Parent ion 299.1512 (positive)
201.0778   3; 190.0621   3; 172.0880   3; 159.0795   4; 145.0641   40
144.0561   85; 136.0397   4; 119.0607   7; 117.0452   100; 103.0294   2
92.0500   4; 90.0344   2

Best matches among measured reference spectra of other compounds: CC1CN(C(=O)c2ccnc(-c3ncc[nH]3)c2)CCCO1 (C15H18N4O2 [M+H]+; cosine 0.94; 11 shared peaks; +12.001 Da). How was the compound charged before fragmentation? [M+H]+. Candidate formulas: C16H18N4O2 (+3.2 ppm), C12H23FO7 (+3.8 ppm), C13H22N4O2S (-8.1 ppm), C14H28Cl2O2 (-9.1 ppm); 29 CHNOPSFCl formulas within 10 ppm. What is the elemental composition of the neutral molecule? C16H18N4O2. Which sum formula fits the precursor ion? C16H19N4O2+. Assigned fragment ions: 144.0561 C8H6N3+; 119.0607 C7H7N2+; 117.0452 C7H5N2+; 92.0500 C6H6N+. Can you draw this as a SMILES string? O=C(c1ccnc(-c2ncc[nH]2)c1)N1CCOC(C2CC2)C1. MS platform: Bruker timsTOF Pro 2. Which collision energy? 60 eV. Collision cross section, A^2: 179.9.
